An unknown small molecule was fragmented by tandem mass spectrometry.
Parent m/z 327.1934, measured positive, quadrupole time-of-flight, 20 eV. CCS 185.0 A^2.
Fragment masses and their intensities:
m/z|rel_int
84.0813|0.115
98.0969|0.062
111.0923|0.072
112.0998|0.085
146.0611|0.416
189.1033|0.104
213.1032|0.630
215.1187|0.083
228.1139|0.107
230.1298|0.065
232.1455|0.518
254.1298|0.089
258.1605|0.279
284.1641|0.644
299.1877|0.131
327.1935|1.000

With [M+H]+ as the ion type, we get M = 327.1934 - 1.0073 = 326.1861.
For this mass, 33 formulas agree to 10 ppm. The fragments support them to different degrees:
C9H24ClFN10 +1.0 ppm, 85%
C14H23FN6O2 -1.6 ppm, 51%
C17H22N6O +1.9 ppm, 100%
Taking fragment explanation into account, C17H22N6O ranks highest (+1.9 ppm; RDBE 10).
Assigned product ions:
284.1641 C16H20N4O+, loss of CH3N2
258.1605 C15H20N3O+, loss of C2H3N3
232.1455 C13H18N3O+, loss of C4H5N3
228.1139 C13H14N3O+, loss of C4H9N3
213.1032 C13H13N2O+, loss of C4H10N4
146.0611 C9H8NO+, loss of C8H15N5
84.0813 C5H10N+, loss of C12H13N5O
Substructure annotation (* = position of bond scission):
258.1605 *C1CN(Cc2ccc(C#N)c(OC)c2)CC1N(C)C
232.1455 *C(CN(*)Cc1ccc(C#N)c(OC)c1)N(C)C
228.1139 *C(CN(*)Cc1ccc(C#N)c(OC)c1)N(C)C
213.1032 *C1CN(Cc2ccc(C#N)c(OC)c2)CC1*
So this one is 4-{[(3R,4S)-3-(dimethylamino)-4-(1H-1,2,3-triazol-1-yl)pyrrolidin-1-yl]methyl}-2-methoxybenzonitrile, C17H22N6O, with SMILES COc1cc(CN2CC(N(C)C)C(n3ccnn3)C2)ccc1C#N.
